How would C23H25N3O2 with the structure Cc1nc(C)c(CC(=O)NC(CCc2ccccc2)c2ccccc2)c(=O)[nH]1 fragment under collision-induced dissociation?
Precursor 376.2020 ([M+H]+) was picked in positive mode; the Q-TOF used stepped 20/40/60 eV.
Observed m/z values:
**abundant [over 30%]** 91.0554 [C7H7+],96.0455,117.0708 [C9H9+],165.0668 [C8H9N2O2+]
**less abundant [5 to 30%]** 137.0719 [C7H9N2O+],182.0935 [C8H12N3O2+]
**low abundance [up to 5%]** 115.0555 [C9H7+],195.1180 [C15H15+],212.1439 [C15H18N+],376.2027 [C23H26N3O2+]
Ion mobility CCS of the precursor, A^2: 192.7
